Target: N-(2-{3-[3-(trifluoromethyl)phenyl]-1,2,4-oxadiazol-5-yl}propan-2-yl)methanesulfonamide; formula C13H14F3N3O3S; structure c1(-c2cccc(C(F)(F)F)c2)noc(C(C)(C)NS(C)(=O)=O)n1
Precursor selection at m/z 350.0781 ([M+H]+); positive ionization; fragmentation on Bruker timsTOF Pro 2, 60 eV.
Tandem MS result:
78.984=0.05
95.031=0.02
120.024=0.03
125.020=0.06
136.043=0.10
140.034=0.02
145.026=1.00
163.034=0.02
172.037=0.03
187.049=0.11
CCS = 174.1
